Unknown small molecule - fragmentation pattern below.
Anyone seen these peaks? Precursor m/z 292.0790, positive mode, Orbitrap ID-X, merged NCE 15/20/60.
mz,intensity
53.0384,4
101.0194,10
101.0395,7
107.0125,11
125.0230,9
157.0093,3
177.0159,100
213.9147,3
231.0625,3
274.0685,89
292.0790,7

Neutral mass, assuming [M+H]+: 292.0790 - 1.0073 = 291.0717 Da.
5 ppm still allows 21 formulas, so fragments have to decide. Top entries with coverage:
C12H12F3NO4 -0.4 ppm, 99%
C10H9N7O4 +0.4 ppm, 91%
C8H11F2N7OS +1.2 ppm, 92%
C10H17N3O3S2 +2.0 ppm, 92%
C6H16F2N5O2PS -4.5 ppm, 93%
The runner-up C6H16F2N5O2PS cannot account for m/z 231.0625, which C12H12F3NO4 explains as C11H10F3O2+.
Given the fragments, C12H12F3NO4 is the most plausible formula (-0.4 ppm; RDBE 6).
With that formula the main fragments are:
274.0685 C12H11F3NO3+, loss of water (H2O)
177.0159 C7H4F3O2+, loss of C5H9NO2
125.0230 C6H5O3+, loss of C6H8F3NO
107.0125 C6H3O2+, loss of C6H10F3NO2
101.0194 C5H3F2+, loss of C7H10FNO4
53.0384 C4H5+, loss of C8H8F3NO4
Substructure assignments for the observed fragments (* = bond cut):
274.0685 *C(=O)C1(CNC(=O)c2c(C(F)(F)F)coc2C)CC1
177.0159 *C(=O)c1c(C(F)(F)F)coc1C
107.0125 *C(=O)c1c(*)coc1C
53.0384 *CC1(*)CC1
The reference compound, Cc1occ(C(F)(F)F)c1C(=O)NCC1(C(=O)O)CC1, has the formula C12H12F3NO4.
